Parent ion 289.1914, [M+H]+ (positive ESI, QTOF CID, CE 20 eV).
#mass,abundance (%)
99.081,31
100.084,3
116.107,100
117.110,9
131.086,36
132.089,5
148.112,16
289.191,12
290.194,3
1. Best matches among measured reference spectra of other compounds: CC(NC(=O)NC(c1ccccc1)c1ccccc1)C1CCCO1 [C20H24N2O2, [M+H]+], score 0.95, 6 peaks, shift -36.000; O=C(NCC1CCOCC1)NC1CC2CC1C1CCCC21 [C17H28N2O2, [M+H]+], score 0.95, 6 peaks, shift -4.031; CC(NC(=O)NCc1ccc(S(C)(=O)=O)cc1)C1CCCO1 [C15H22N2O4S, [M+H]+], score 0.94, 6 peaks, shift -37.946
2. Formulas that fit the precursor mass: C17H24N2O2 (+1.2 ppm), C14H25FN2O3 (-2.8 ppm), C15H23F3N2 (+9.7 ppm); 10 CHNOPSFCl formulas within 10 ppm
3. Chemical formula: C17H24N2O2
4. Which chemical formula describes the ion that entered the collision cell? C17H25N2O2+
5. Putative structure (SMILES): CC(NC(=O)NC(c1ccccc1)C1CC1)C1CCCO1
